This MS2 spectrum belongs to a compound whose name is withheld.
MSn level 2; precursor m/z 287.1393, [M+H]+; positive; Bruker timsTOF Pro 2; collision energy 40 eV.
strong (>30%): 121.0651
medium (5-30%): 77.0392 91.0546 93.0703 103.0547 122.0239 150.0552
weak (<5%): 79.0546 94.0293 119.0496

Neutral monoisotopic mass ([M+H]+): 287.1393 - 1.0073 = 286.1320 Da
Even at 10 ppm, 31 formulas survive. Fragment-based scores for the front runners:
C16H18N2O3 +1.0 ppm, 100%
C13H19FN2O4 -3.0 ppm, 100%
C11H19ClN6O +4.0 ppm, 100%
C10H19N6O2P +4.6 ppm, 100%
Coverage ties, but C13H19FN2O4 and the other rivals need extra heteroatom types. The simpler C16H18N2O3 is right (+1.0 ppm; RDBE 9).
Annotated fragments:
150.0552 C8H8NO2+, loss of C8H11NO
122.0239 C6H4NO2+, loss of C10H15NO
121.0651 C8H9O+, loss of C8H10N2O2
103.0547 C8H7+, loss of C8H12N2O3
93.0703 C7H9+, loss of C9H10N2O3
91.0546 C7H7+, loss of C9H12N2O3
77.0392 C6H5+, loss of C10H14N2O3
Portions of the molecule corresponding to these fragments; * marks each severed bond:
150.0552 *C(=O)c1cccnc1OCC
122.0239 *Oc1ncccc1C(*)=O
121.0651 *C1CCCc2occc21
Compound: CCOc1ncccc1C(=O)NC1CCCc2occc21; Formula: C16H18N2O3
